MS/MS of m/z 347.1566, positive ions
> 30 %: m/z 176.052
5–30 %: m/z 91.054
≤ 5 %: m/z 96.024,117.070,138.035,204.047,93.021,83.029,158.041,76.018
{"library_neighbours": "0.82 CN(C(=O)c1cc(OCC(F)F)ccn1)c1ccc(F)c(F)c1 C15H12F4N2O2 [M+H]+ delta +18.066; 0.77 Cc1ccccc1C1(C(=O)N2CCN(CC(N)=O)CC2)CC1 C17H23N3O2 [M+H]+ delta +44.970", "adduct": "[M+H]+", "candidate_formulas": "C19H20F2N2O2 (+0.1 ppm), C9H18F4N8O2 (+1.3 ppm), C22H19FN2O (+3.4 ppm), C14H20F6N2O (+3.9 ppm), C14H29ClFO4P (+5.0 ppm); 33 CHNOPSFCl formulas within 5 ppm", "formula": "C19H20F2N2O2", "fragments": "117.070 C9H9+; 91.054 C7H7+", "diagnostic_ions": "91.054 = benzyl/tropylium", "smiles": "C(F)(F)COc1ccnc(C(=O)N2CCC(Cc3ccccc3)C2)c1", "instrument": "Orbitrap ID-X", "collision_energy": "NCE 60"}
